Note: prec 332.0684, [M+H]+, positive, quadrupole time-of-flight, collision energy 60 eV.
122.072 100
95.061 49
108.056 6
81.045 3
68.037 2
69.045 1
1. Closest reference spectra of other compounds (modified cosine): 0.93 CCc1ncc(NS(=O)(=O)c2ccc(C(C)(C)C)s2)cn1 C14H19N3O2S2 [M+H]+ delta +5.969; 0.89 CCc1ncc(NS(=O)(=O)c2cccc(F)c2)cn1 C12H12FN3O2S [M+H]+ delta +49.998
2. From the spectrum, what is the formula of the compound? C13H12F3N3O2S
3. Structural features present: sulfonamide, benzene ring, pyrimidine, trifluoromethyl
4. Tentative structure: CCc1ncc(NS(=O)(=O)c2cccc(C(F)(F)F)c2)cn1
5. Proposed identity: N-(2-ethylpyrimidin-5-yl)-3-(trifluoromethyl)benzene-1-sulfonamide
